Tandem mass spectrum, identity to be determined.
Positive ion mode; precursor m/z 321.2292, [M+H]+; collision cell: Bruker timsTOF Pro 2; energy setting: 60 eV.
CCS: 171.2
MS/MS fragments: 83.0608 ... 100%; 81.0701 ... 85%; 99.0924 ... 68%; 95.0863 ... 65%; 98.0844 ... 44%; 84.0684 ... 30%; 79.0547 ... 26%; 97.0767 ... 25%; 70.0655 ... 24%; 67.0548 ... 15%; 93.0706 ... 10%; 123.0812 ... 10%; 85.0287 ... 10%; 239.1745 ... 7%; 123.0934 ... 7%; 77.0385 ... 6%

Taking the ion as [M+H]+, the neutral mass is 321.2292 - 1.0073 = 320.2219 Da.
Got 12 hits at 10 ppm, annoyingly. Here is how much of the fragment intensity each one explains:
C10H28N10S 0.0 ppm, 94%
C17H28N4O2 +2.2 ppm, 99%
C10H25FN10O +7.0 ppm, 97%
Looks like C17H28N4O2 is the answer: fragments fit, +2.2 ppm, RDBE 6.
Identify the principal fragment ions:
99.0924 C5H11N2+, loss of C12H18N2O2
98.0844 C5H10N2+, loss of C12H19N2O2
97.0767 C5H9N2+, loss of C12H20N2O2
95.0863 C7H11+, loss of C10H18N4O2
84.0684 C4H8N2+, loss of C13H21N2O2
83.0608 C4H7N2+, loss of C13H22N2O2
81.0701 C6H9+, loss of C11H20N4O2
79.0547 C6H7+, loss of C11H22N4O2
70.0655 C4H8N+, loss of C13H21N3O2
Annotation: CC1CCC(CCC(=O)N2CCN(C)C(c3nccn3C)C2)O1, C17H28N4O2
